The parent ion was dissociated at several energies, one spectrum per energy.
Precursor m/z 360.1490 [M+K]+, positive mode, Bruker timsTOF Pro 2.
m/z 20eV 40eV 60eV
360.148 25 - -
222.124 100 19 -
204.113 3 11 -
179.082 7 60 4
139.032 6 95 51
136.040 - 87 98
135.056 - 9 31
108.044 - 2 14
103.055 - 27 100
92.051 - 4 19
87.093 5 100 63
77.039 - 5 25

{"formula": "C17H24FN3O2", "smiles": "CCC(=O)N1CCC(NC(=O)NCCCc2cccc(F)c2)C1"}
